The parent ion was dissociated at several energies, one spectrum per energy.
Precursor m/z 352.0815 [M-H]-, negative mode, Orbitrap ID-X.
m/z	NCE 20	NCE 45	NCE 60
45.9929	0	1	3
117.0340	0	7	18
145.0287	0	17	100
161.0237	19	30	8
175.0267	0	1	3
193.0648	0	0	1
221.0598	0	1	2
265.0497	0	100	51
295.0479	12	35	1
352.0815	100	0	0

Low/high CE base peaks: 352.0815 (C19H14NO6-) / 145.0287 (C9H5O2-).
{"fragments": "295.0479 C16H9NO5-; 265.0497 C16H9O4-; 161.0237 C9H5O3-; 145.0287 C9H5O2-; 117.0340 C8H5O-", "formula": "C19H15NO6", "smiles": "CC(=O)CC(c1ccc([N+](=O)[O-])cc1)c1c(O)c2ccccc2oc1=O", "name": "Acenocoumarol"}
